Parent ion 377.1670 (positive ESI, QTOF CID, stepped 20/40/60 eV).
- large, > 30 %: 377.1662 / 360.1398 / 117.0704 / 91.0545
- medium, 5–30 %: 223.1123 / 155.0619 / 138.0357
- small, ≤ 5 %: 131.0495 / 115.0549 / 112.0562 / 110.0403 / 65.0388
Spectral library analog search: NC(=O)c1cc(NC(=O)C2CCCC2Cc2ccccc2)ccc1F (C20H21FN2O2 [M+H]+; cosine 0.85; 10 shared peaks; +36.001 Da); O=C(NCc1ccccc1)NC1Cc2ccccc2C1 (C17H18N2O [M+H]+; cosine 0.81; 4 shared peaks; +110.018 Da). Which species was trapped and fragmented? [M+H]+. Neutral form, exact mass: 376.1587. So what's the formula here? C23H21FN2O2. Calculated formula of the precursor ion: C23H22FN2O2+. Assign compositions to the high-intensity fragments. 360.1398 C23H19FNO2+, 117.0704 C9H9+, 91.0545 C7H7+. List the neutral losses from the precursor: H3N (ammonia) to 360.1398. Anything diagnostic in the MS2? 91.0545 = benzyl/tropylium. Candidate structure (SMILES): NC(=O)c1cc(NC(=O)C(Cc2ccccc2)Cc2ccccc2)ccc1F. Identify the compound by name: 5-(2-benzyl-3-phenylpropanamido)-2-fluorobenzamide.
